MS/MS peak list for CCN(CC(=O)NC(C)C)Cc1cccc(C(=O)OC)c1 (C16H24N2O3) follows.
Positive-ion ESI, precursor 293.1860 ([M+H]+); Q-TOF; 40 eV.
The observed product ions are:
strong (>30%): 149.0600 [C9H9O2+] 119.0493 [C8H7O+]
medium (5-30%): 91.0542 [C7H7+]
weak (<5%): 206.1175 [C12H16NO2+]
